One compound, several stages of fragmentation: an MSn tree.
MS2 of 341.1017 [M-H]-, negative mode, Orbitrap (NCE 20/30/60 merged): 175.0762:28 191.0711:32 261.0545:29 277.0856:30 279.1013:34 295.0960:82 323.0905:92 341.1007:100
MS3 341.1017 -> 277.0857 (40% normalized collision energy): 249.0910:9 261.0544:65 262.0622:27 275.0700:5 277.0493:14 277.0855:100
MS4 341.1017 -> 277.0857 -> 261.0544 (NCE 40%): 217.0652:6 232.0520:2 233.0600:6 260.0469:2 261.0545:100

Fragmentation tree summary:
C19H17O6- -(CH4O3)-> C18H13O3- -(CH4)-> C17H9O3-
{"formula": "C19H18O6", "smiles": "CC1CC(=O)C2=C(C1)C1OC1C1(O)C2C(=O)c2cccc(O)c2C1O"}
